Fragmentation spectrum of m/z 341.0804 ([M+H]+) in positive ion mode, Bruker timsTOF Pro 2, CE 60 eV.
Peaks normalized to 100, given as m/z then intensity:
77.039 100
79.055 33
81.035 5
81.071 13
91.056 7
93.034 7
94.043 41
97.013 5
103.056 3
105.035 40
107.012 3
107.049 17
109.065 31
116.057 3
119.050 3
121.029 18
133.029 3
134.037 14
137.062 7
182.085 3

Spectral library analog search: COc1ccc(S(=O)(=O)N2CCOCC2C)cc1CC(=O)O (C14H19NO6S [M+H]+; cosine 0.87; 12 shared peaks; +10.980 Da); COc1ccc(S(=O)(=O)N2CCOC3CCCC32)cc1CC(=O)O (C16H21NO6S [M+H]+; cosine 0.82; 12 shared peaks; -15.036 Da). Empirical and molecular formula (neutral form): C14H16N2O6S. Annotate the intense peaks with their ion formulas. 121.029 C7H5O2+; 109.065 C7H9O+; 105.035 C7H5O+; 79.055 C6H7+; 77.039 C6H5+. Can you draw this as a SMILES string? CCc1oncc1NS(=O)(=O)c1ccc(OC)c(CC(=O)O)c1.
